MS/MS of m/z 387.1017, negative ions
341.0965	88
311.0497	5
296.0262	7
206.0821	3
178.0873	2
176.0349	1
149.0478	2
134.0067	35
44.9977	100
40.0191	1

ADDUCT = [M+HCOO]-
CANDIDATE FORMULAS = C18H18N2O3S (-0.9 ppm), C9H20FN6O3PS (-1.2 ppm), C13H19ClN6OS (+1.6 ppm), C18H21ClF2S (+4.2 ppm); 44 CHNOPSFCl formulas within 5 ppm
FORMULA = C18H18N2O3S
NEUTRAL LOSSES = CH2O2 (formic acid from the adduct) to 341.0965
SMILES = COc1ccc(C(C)NC(=O)c2ccc3ncsc3c2)cc1OC
INSTRUMENT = Orbitrap ID-X, MSn scans merged into one pseudo-MS2
COLLISION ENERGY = merged NCE 15/20/40/60
